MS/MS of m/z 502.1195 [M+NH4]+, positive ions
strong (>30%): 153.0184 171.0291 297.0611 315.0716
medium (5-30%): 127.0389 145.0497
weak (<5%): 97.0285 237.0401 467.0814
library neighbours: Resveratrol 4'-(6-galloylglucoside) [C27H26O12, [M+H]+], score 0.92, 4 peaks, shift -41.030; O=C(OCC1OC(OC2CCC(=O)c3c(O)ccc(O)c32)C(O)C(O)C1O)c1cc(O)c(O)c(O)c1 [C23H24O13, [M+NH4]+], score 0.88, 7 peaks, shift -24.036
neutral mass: 484.0853
candidate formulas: C20H20O14 (+0.8 ppm), C13H21Cl2F3N6O6 (+1.0 ppm), C18H26Cl2F4O4S (-1.7 ppm), C19H14F5N6O2P (+4.3 ppm); 248 CHNOPSFCl formulas within 5 ppm
formula: C20H20O14
fragments: 315.0716 C13H15O9+; 171.0291 C7H7O5+; 153.0184 C7H5O4+
class: Phenylpropanoids and polyketides > Tannins
np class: Shikimates and Phenylpropanoids / Phenolic acids (C6-C1)
groups: ester, phenol, alcohol, glycoside, benzene ring
smiles: Oc1cc(C(=O)OC2OC(COC(=O)c3cc(O)c(O)c(O)c3)C(O)C(O)C2O)cc(O)c1O
reported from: Phyllanthus emblica, Terminalia chebula, Vachellia tortilis and 5 more
instrument: Orbitrap ID-X
collision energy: NCE 20%
